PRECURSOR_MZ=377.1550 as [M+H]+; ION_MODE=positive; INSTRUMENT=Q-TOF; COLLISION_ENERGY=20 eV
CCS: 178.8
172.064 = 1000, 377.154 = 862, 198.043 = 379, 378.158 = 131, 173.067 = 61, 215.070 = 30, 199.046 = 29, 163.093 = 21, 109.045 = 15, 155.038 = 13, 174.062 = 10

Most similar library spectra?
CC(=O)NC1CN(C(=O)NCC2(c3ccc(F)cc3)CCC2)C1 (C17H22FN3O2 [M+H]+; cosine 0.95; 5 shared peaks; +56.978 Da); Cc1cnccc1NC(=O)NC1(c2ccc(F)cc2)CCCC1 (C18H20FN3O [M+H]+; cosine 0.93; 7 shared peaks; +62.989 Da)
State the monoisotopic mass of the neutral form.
376.1466
Neutral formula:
C19H22ClFN4O
Elemental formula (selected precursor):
C19H23ClFN4O+
MS2 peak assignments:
215.070 C8H12ClN4O+; 198.043 C8H9ClN3O+; 172.064 C7H11ClN3+
Please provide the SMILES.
O=C(NCC1(c2ccc(F)cc2)CCC1)N1CCC(n2cc(Cl)cn2)C1
Library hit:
3-(4-chloro-1H-pyrazol-1-yl)-N-{[1-(4-fluorophenyl)cyclobutyl]methyl}pyrrolidine-1-carboxamide
